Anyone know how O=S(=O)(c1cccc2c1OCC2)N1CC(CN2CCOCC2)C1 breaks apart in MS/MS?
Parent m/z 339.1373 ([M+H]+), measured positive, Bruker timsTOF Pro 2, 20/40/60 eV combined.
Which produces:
[339.1381, 945] "C16H23N2O4S+"
[218.1290, 79]
[189.1026, 66]
[183.0118, 60] "C8H7O3S+"
[123.0921, 74] "C7H11N2+"
[100.0762, 1000] "C5H10NO+"
[91.0546, 65] "C7H7+"
[70.0658, 48] "C4H8N+"
Ion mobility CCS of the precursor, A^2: 174.3
